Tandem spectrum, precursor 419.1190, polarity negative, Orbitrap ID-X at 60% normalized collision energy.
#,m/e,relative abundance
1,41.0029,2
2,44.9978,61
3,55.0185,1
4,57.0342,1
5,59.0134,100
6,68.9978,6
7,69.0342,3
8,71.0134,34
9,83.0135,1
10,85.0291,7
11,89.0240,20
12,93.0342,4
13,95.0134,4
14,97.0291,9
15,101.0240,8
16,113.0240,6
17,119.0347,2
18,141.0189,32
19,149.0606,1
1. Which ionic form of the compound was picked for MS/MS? [M+HCOO]-
2. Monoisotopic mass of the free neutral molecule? 374.1213
3. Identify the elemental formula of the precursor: C17H23O12-
4. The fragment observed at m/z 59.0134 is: C2H3O2-
5. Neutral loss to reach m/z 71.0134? C14H20O10
6. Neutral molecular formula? C16H22O10
7. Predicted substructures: lactone; alcohol; glycoside
8. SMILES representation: C=CC1C(OC2OC(CO)C(O)C(O)C2O)OC=C2C(=O)OCCC21O
9. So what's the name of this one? Swertiamarin
10. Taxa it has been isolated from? Swertia japonica, Gentiana lutea and others
